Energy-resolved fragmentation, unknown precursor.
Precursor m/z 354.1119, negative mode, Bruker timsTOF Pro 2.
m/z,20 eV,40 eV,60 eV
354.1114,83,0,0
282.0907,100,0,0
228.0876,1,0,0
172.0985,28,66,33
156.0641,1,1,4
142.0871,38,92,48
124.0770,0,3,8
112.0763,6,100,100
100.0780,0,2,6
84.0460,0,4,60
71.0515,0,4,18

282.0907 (C14H17ClNO3-) is most intense at low collision energy but is overtaken by 112.0763 (C6H10NO-) at high collision energy.
adduct: [M-H]-
formula: C17H22ClNO5
smiles: O=C(O)CCN(C(=O)COCc1ccccc1Cl)C1CCOCC1
